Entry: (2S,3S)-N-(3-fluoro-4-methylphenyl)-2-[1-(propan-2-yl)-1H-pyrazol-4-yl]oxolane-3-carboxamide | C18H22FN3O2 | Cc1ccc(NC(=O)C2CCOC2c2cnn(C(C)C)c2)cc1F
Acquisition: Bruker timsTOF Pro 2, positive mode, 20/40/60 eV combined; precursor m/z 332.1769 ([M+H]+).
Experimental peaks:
#Mass  Int.  annotation
77.0390  0.03  C6H5+
81.0470  0.07
94.0655  0.08  C6H8N+
97.0451  0.04  C6H6F+
109.0450  0.03  C7H6F+
121.0766  0.22  C7H9N2+
124.0562  0.17  C7H7FN+
126.0719  0.04  C7H9FN+
139.0872  0.18
152.0513  0.06  C8H7FNO+
181.1339  0.02  C10H17N2O+
204.0896  0.12  C11H12N2O2+
272.1203  0.05  C15H15FN3O+
290.1310  0.29  C15H17FN3O2+
332.1779  1.00  C18H23FN3O2+
